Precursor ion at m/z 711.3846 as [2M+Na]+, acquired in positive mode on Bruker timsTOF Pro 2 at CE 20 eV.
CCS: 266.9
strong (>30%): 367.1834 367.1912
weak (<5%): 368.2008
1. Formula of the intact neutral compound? C17H24N6O2
